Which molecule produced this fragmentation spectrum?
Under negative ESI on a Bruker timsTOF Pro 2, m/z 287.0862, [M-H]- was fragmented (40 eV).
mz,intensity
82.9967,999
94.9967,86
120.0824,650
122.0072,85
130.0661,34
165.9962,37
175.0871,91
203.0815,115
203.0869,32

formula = C15H16N2O2S
groups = amide; benzene ring; thiophene
smiles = CCc1ccccc1NC(=O)CNC(=O)c1cccs1
name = N-(2-ethylphenyl)-2-[(thiophen-2-yl)formamido]acetamide
